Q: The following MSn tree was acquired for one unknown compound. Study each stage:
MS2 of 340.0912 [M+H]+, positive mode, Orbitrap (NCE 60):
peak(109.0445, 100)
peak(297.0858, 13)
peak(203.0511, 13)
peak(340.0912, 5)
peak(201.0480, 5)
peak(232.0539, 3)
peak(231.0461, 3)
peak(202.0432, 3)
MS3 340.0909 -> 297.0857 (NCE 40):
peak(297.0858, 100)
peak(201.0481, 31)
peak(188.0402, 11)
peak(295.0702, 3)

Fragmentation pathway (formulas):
C18H15FN3OS+ -(CHNO)-> C17H14FN2S+
{"formula": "C18H14FN3OS", "smiles": "Cc1cc(C)c2c(n1)sc1c(=O)n(Cc3ccc(F)cc3)cnc12"}
